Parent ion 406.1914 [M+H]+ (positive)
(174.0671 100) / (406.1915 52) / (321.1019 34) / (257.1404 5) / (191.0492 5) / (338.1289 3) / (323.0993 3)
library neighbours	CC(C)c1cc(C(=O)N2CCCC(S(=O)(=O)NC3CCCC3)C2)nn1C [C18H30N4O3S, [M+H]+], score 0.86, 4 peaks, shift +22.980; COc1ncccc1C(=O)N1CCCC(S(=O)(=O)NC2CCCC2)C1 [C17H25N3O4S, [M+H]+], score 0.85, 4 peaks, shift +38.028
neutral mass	405.1835
candidate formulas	C19H27N5O3S (+1.6 ppm), C14H22F3N9O2 (-1.8 ppm), C18H30Cl2FN5 (-5.2 ppm); 104 CHNOPSFCl formulas within 10 ppm
formula	C19H27N5O3S
name	N-cyclopentyl-1-[1-methyl-5-(1H-pyrrol-1-yl)-1H-pyrazole-4-carbonyl]piperidine-3-sulfonamide
smiles	S(=O)(=O)(NC1CCCC1)C1CCCN(C(=O)c2cnn(C)c2-n2cccc2)C1
instrument	Bruker timsTOF Pro 2
collision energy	20 eV
ccs	195.1
